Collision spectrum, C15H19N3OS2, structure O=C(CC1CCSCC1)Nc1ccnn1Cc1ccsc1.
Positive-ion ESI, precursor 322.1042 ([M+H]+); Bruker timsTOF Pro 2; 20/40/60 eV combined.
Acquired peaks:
> 30 %:
97.011 [C5H5S+]
5–30 %:
99.027 [C5H7S+]	143.053 [C7H11OS+]	180.060 [C8H10N3S+]
≤ 5 %:
96.056 [C4H6N3+]	99.007	115.058 [C6H11S+]	322.104 [C15H20N3OS2+]
CCS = 181.4
